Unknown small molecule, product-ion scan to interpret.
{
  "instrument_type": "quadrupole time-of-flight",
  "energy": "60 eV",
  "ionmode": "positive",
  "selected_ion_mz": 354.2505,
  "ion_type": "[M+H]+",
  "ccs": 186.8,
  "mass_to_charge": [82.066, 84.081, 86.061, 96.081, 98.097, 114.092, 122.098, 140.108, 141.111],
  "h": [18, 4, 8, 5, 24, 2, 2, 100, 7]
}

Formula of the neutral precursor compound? C17H31N5O3
Translate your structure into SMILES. CCc1nnc(CN2CC(COCC(=O)N(C)C)OC(C)(C)C2)n1C
